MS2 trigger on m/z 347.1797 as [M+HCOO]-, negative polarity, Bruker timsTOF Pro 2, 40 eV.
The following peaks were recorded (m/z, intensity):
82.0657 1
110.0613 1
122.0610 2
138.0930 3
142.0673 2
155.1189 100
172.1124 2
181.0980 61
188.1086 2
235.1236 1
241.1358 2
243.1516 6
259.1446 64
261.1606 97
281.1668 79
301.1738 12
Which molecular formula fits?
C15H24F2N2O2
Q: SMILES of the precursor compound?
C1(C(=O)NC2(C(=O)NCC)CCCC2)CCC(F)(F)CC1
